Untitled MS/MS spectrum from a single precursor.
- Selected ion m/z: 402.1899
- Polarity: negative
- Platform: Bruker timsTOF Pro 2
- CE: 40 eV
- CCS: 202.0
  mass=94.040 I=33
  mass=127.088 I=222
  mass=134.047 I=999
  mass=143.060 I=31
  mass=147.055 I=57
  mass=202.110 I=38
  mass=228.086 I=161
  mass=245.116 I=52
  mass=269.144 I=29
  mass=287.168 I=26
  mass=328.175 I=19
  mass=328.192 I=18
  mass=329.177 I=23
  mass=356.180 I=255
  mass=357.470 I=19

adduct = [M+HCOO]-
neutral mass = 357.1913
precursor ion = C18H24N7O4-
fragments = 147.055 C8H7N2O-; 134.047 C5H4N5-; 127.088 C6H11N2O-
formula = C17H23N7O2
rdbe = 10
groups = amide, lactam, aniline nitrogen, piperidine, piperazine
smiles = CCC1C(=O)NCCN1C(=O)C1CCN(c2ccc3nncn3n2)CC1
